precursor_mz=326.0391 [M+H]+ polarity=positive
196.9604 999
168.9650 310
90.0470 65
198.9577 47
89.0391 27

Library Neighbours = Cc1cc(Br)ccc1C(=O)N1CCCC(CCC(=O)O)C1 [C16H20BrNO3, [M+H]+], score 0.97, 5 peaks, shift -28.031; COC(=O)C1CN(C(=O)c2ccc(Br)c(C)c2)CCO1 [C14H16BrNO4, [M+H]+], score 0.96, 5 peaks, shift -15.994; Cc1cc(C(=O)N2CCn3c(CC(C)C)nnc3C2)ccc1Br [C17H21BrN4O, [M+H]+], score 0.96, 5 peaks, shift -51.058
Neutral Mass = 325.0314
Formula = C14H16BrNO3
Fragments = 196.9604 C8H6BrO+; 168.9650 C7H6Br+; 90.0470 C7H6+
Smiles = c1cc(C(=O)N(CC(=O)O)CC2CC2)c(Br)cc1C
Instrument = Bruker timsTOF Pro 2
Collision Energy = 40 eV
Ccs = 162.8
